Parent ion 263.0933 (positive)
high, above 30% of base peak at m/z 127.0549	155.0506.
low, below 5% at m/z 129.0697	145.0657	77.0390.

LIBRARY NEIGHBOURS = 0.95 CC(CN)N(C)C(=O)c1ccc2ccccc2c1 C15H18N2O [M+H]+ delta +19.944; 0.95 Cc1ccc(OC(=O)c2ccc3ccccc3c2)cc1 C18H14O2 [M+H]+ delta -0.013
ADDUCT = [M+H]+
NEUTRAL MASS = 262.0855
FORMULA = C15H10N4O
SMILES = N#Cc1cnn(C(=O)c2ccc3ccccc3c2)c1N
INSTRUMENT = Bruker timsTOF Pro 2
COLLISION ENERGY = 40 eV
CCS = 161.5
